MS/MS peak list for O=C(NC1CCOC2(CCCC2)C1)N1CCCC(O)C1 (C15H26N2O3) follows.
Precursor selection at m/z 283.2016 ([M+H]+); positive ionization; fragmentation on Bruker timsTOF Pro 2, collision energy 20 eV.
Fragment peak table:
# +++ (> 30 %)
145.0975 [C6H13N2O2+]	283.2019 [C15H27N2O3+]
# ++ (5–30 %)
121.1017 [C9H13+]	128.0705 [C6H10NO2+]	139.1121 [C9H15O+]	201.1235 [C9H17N2O3+]
# + (≤ 5 %)
74.0601 [C3H8NO+]	84.0807 [C5H10N+]	93.0702 [C7H9+]	102.0916 [C5H12NO+]	171.1122 [C8H15N2O2+]	183.1136 [C9H15N2O2+]
